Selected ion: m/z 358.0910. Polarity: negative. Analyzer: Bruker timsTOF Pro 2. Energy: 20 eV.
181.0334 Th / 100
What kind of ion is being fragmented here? [M-H]-. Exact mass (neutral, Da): 359.0991. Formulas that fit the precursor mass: C19H18FNO3S (-2.4 ppm), C9H13F4N7O4 (+4.9 ppm), C13H17N3O9 (+5.0 ppm), C19H21NO2S2 (-8.6 ppm); 100 CHNOPSFCl formulas within 10 ppm. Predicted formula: C19H18FNO3S. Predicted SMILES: O=C(NC1(c2cccc(F)c2)CC1)C1CCS(=O)(=O)c2ccccc21.
